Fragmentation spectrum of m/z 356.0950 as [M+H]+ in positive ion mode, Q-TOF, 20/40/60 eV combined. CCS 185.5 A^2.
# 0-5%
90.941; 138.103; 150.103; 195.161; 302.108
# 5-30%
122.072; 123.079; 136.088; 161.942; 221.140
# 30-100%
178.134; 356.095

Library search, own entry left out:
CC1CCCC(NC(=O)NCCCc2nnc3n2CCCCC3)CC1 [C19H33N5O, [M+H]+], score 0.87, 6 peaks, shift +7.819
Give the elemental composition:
C14H18ClN5O2S
Formula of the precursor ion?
C14H19ClN5O2S+
Give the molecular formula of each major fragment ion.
221.140 C11H17N4O+; 195.161 C10H19N4+; 178.134 C10H16N3+; 161.942 C4HClNO2S+; 136.088 C7H10N3+; 122.072 C6H8N3+
State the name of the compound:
4-chloro-3-hydroxy-N-(3-{5H,6H,7H,8H,9H-[1,2,4]triazolo[4,3-a]azepin-3-yl}propyl)-1,2-thiazole-5-carboxamide
What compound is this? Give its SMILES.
O=C(NCCCc1nnc2n1CCCCC2)c1snc(O)c1Cl
